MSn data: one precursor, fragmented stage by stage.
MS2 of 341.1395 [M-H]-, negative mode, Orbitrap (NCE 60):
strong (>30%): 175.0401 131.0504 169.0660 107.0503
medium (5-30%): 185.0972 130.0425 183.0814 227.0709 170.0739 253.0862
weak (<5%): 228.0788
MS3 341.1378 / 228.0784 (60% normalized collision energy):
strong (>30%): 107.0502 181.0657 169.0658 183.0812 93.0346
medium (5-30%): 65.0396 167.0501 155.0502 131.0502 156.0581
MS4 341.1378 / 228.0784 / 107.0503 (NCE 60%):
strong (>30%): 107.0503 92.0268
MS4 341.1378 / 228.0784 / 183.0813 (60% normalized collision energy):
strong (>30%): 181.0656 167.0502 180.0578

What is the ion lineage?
C20H21O5-, minus C6H9O2 gives C14H12O3-, minus C7H5O2 gives C7H7O-
C20H21O5-, minus C6H9O2 gives C14H12O3-, minus CHO2 gives C13H11O-
Formula	C20H22O5
Class	Phenylpropanoids and polyketides > Coumarins and derivatives > Hydroxycoumarins
Smiles	C=CC(C)(CC1CC(C)C(=O)O1)c1c(O)c2c(C)cccc2oc1=O
